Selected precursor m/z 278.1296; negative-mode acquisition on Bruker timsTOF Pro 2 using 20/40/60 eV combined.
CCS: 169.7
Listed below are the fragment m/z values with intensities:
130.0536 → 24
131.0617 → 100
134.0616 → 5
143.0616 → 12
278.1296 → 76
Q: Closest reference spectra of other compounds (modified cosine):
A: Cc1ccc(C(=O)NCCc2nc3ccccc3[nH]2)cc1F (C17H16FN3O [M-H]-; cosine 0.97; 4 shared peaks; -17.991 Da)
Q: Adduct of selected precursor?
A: [M-H]-
Q: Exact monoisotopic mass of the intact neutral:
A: 279.1372
Q: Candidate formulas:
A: C17H17N3O (-1.0 ppm), C10H14FN9 (+4.5 ppm), C14H18FN3O2 (-5.1 ppm), C10H22N3O4P (+7.5 ppm), C9H18FN5O4 (+9.3 ppm); 15 CHNOPSFCl formulas within 10 ppm
Q: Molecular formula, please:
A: C17H17N3O
Q: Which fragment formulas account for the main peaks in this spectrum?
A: 143.0616 C9H7N2-; 131.0617 C8H7N2-; 130.0536 C8H6N2-
Q: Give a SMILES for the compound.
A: Cc1cccc(C(=O)NCCc2nc3ccccc3[nH]2)c1
Q: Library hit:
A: N-[2-(1H-1,3-benzodiazol-2-yl)ethyl]-3-methylbenzamide
